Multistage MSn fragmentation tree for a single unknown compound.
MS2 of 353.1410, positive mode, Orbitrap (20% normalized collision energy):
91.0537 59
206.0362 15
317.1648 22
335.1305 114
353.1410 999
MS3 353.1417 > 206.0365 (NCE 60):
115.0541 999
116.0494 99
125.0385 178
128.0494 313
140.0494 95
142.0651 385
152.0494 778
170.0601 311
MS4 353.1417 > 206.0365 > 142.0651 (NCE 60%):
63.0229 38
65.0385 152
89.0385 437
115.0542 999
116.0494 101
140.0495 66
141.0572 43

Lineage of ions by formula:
C21H22ClN2O+ -(C10H13N)-> C11H9ClNO+ -(CHClO)-> C10H8N+
- How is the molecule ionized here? [M+H]+
- Proposed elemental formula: C21H21ClN2O
- Structure, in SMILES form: OC1(c2cc3ccccc3nc2Cl)CCN(Cc2ccccc2)CC1
